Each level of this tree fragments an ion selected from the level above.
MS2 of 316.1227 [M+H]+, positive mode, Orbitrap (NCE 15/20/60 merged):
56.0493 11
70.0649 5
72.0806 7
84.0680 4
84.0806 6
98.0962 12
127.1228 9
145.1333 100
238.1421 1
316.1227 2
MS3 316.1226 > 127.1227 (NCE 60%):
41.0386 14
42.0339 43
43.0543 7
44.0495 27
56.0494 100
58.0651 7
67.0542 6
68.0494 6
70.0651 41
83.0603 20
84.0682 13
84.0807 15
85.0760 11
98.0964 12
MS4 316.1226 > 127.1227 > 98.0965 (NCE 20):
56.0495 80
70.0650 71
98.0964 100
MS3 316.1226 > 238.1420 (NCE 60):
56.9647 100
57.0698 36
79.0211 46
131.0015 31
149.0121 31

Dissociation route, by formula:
C14H20ClFN3O2+ -(C7H5ClFNO2)-> C7H15N2+ -(CH3N)-> C6H12N+
1. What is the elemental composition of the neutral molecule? C14H19ClFN3O2
2. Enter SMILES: N1(C(=O)Nc2cc(F)cc(Cl)c2)CCN(CC(C)O)CC1
